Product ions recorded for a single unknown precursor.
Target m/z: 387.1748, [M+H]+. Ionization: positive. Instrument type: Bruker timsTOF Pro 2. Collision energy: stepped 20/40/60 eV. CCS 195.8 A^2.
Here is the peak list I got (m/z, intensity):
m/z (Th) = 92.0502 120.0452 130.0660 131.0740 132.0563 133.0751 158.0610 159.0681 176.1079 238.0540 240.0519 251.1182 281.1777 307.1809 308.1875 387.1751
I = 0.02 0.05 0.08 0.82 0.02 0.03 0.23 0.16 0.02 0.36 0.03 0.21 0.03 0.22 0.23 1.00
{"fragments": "238.0540 C11H12NO3S+, 158.0610 C10H8NO+, 131.0740 C9H9N+", "formula": "C21H26N2O3S", "rdbe": "10", "smiles": "CCCCN(C(=O)c1ccc2c(c1)CCCN2S(C)(=O)=O)c1ccccc1"}
